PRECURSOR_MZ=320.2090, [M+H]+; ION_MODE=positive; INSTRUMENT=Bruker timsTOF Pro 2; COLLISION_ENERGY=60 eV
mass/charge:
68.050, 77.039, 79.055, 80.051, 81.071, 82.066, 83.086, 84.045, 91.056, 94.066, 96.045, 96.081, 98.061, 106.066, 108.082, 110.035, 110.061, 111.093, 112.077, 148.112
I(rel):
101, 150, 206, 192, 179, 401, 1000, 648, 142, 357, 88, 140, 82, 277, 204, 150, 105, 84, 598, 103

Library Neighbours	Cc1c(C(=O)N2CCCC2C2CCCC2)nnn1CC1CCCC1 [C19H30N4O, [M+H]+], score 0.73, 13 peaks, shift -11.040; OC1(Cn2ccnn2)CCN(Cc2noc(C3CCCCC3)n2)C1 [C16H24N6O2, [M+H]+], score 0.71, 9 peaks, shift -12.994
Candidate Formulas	C13H26FN5O3 (-0.8 ppm), C14H30N3O3P (-2.4 ppm), C16H25N5O2 (+2.8 ppm); 12 CHNOPSFCl formulas within 10 ppm
Formula	C16H25N5O2
Precursor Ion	C16H26N5O2+
Smiles	Cc1c(C(=O)N2CCC(CC(N)=O)C2)nnn1CC1CCCC1
